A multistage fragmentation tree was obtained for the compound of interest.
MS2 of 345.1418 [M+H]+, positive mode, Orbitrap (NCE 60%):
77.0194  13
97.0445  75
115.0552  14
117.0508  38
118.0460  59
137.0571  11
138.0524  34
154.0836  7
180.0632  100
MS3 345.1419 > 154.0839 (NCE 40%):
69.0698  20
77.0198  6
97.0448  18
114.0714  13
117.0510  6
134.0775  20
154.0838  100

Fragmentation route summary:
C16H20F3N2O3+ -(C10H9NO3)-> C6H11F3N+
formula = C16H19F3N2O3
smiles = C1CC(C(F)(F)F)CCN1C(=O)NCC(C(=O)O)c1ccccc1
